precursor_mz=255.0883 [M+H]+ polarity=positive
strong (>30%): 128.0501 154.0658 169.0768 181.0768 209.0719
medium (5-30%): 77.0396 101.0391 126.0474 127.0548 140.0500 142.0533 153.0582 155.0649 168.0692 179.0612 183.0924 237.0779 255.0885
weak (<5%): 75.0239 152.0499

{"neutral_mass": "254.0804", "formula": "C13H10N4O2", "smiles": "Cc1c(C(=O)O)nnn1-c1ccc2ncccc2c1", "name": "5-methyl-1-(quinolin-6-yl)-1H-1,2,3-triazole-4-carboxylic acid", "instrument": "Bruker timsTOF Pro 2", "collision_energy": "stepped 20/40/60 eV", "ccs": "157.8"}
